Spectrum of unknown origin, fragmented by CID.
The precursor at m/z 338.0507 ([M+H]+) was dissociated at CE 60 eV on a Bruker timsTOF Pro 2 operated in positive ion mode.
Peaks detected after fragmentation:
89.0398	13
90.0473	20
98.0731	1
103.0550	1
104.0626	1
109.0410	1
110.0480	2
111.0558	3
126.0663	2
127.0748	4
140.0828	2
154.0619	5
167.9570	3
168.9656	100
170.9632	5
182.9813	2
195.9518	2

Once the [M+H]+ adduct is accounted for, M = 338.0507 - 1.0073 = 337.0434 Da.
Allowing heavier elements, C14H16BrN3O2 fits at +2.5 ppm (RDBE 8).
Given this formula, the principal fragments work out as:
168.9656 C7H6Br+, loss of C7H11N3O2
154.0619 C6H8N3O2+, loss of C8H9Br
90.0473 C7H6+, loss of C7H11BrN3O2
89.0398 C7H5+, loss of C7H12BrN3O2
In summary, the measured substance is COc1c(NC(=O)Cc2ccc(Br)cc2)c(C)nn1C, of composition C14H16BrN3O2.
